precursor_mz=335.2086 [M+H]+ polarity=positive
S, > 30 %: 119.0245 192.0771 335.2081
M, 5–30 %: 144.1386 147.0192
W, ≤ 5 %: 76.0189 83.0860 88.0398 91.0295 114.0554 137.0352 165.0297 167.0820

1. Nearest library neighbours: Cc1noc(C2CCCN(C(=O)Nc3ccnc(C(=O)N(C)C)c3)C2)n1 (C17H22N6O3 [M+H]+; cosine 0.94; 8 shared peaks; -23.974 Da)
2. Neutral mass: 334.2005
3. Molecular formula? C17H26N4O3
4. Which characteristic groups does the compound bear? amide, urea, pyridine, morpholine
5. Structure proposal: CC(C)CC1COCCN1C(=O)Nc1ccnc(C(=O)N(C)C)c1
6. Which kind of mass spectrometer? Bruker timsTOF Pro 2
7. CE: stepped 20/40/60 eV
8. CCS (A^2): 186.8
